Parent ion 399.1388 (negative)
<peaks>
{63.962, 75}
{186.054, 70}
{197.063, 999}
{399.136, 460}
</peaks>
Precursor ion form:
[M-H]-
Calc. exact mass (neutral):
400.1457
Composition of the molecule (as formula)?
C21H24N2O4S
Fragment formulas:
63.962 O2S-
Resolved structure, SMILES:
Cc1cc(C)c(C)c(S(=O)(=O)NC(Cc2c[nH]c3ccccc23)C(=O)O)c1C
Which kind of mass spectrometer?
Orbitrap ID-X
Energy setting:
NCE 20
